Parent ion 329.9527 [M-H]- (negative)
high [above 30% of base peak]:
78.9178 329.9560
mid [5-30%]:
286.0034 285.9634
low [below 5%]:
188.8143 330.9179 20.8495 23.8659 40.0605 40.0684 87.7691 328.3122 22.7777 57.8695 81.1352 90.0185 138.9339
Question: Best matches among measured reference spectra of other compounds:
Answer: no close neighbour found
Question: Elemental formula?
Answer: C12H11BrClNO3
Question: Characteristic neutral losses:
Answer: CO2 (carbon dioxide) to 285.9634
Question: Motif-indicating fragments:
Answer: 78.9178 = bromide
Question: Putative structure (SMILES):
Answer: O=C(O)C1CCN(C(=O)c2ccc(Cl)cc2Br)C1
Question: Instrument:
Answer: Bruker timsTOF Pro 2
Question: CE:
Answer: stepped 20/40/60 eV
Question: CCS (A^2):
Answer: 167.1
